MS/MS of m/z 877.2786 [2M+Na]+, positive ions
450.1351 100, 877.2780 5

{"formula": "C23H25NO5S", "fragments": "450.1351 C23H25NNaO5S+", "instrument": "Bruker timsTOF Pro 2", "collision_energy": "20 eV", "ccs": "284.5"}
